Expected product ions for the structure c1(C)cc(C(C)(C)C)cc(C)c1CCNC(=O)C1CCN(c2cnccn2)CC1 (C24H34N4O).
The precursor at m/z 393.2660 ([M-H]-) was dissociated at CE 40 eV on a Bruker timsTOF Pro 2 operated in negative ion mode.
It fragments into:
- dominant (> 30 %): 94.041 [C4H4N3-] 175.149 [C13H19-]
- intermediate (5–30 %): 160.089 [C9H10N3-] 162.103 [C9H12N3-] 298.222 325.182
- minor (≤ 5 %): 393.262 [C24H33N4O-]
CCS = 213.7
